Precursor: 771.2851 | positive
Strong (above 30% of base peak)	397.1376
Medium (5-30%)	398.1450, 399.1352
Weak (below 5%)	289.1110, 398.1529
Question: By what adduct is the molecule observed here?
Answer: [2M+Na]+
Question: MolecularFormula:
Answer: C17H24F2N2O3S
Question: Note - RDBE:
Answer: 6
Question: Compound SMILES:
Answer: CCS(=O)(=O)N(C)C1CCN(C(=O)CCc2c(F)cccc2F)CC1
Question: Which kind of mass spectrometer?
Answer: Bruker timsTOF Pro 2
Question: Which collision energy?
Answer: 60 eV
Question: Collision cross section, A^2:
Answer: 257.3
